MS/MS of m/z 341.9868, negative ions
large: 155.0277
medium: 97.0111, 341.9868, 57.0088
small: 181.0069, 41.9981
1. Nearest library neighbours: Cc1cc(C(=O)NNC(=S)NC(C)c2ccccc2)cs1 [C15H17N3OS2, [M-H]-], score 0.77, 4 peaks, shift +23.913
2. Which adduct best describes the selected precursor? [M-H]-
3. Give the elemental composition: C13H11Cl2N3O2S
4. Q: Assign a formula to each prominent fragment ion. 155.0277 C6H7N2OS-; 97.0111 C5H5S-; 57.0088 CHN2O-
5. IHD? 9
6. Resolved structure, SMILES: Cc1ccsc1C(=O)NNC(=O)Nc1ccc(Cl)c(Cl)c1
7. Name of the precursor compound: N-(3,4-dichlorophenyl)-2-[(3-methylthien-2-yl)carbonyl]hydrazinecarboxamide
8. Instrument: Orbitrap ID-X
9. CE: stepped or merged NCE 15/20/60
